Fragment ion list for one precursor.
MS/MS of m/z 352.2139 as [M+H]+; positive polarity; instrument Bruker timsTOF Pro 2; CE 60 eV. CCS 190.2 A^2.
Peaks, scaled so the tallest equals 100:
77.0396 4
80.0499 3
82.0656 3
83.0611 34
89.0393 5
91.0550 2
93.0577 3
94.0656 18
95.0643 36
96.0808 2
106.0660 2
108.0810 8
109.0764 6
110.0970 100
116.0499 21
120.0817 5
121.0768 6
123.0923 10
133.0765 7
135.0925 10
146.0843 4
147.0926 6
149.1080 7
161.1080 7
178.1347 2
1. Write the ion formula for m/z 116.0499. C8H6N+
2. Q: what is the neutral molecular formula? C20H25N5O
3. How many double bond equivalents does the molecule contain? 11
4. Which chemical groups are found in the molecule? amide; tertiary amine; nitrile; benzene ring; piperidine; imidazole
5. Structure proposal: CN1CCCC(CNC(=O)Cc2ccc(C#N)cc2)C1c1cncn1C
